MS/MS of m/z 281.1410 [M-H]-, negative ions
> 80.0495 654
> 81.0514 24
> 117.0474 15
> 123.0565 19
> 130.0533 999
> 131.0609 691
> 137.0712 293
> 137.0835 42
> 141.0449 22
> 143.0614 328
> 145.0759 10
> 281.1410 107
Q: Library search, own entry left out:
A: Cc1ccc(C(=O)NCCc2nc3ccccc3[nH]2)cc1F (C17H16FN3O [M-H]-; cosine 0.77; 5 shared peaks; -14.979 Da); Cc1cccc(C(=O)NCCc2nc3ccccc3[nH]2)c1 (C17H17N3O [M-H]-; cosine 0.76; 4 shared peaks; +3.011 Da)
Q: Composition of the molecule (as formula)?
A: C16H18N4O
Q: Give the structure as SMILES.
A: CN(CCc1nc2ccccc2[nH]1)C(=O)c1cccn1C
Q: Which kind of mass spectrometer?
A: Bruker timsTOF Pro 2
Q: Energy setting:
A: 40 eV
Q: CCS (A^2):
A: 190.0
